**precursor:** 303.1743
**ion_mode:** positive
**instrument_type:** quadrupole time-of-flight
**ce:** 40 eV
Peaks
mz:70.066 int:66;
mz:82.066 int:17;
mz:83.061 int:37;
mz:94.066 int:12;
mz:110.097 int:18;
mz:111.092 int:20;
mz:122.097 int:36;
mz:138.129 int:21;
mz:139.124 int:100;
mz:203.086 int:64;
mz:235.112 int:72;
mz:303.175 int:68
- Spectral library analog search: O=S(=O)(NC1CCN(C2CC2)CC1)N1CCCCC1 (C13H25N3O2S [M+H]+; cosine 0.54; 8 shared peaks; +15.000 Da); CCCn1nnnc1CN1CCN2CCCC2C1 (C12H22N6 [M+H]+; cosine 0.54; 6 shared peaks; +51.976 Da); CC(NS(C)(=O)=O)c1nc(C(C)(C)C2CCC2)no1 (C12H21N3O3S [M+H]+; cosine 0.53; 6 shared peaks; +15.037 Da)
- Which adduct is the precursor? [M+H]+
- Computed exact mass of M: 302.1664
- Formula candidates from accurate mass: C14H24ClFN4 (-1.1 ppm), C12H20F2N6O (+1.2 ppm), C14H26N2O3S (+2.0 ppm), C19H23FO2 (-3.9 ppm); 19 CHNOPSFCl formulas within 10 ppm
- MolecularFormula: C14H26N2O3S
- SMILES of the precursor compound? COCC1(S(=O)(=O)NC2CCN(C3CCCC3)C2)CC1
